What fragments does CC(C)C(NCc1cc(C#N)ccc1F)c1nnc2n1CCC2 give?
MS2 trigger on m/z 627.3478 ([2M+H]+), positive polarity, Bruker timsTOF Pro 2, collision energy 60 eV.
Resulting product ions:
m/e       abundance Ion
-----------------------------
110.072   999       C5H8N3+
134.040   46        C8H5FN+
205.114   274       C12H14FN2+
